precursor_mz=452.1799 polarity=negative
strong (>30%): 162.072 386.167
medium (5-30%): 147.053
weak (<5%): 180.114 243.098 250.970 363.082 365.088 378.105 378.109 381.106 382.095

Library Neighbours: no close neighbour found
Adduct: [M+HCOO]-
Formula: C24H23F2N3O
Fragments: 386.167 C24H21FN3O-, 162.072 C10H9FN-
Smiles: O=C(NCC1(c2c(F)cccc2F)CC1)C1CCn2c(cnc2-c2ccccc2)C1
Instrument: Bruker timsTOF Pro 2
Collision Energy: stepped 20/40/60 eV
Ccs: 210.1
